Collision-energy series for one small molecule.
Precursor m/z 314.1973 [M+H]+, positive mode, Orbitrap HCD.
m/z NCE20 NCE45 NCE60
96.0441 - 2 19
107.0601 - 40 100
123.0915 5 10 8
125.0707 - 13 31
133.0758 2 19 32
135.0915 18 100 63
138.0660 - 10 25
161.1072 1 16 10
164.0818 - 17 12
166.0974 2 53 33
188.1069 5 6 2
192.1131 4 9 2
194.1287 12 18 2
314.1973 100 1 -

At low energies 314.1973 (C17H24N5O+) dominates the spectrum; 107.0601 (C6H7N2+) does so at high energies.
FRAGMENTS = 194.1287 C10H16N3O+; 166.0974 C8H12N3O+; 164.0818 C8H10N3O+; 161.1072 C10H13N2+; 138.0660 C6H8N3O+; 135.0915 C8H11N2+; 133.0758 C8H9N2+; 125.0707 C6H9N2O+
FORMULA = C17H23N5O
SMILES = CCOc1cc(N2CCCN(c3ccccn3)CC2)nc(C)n1
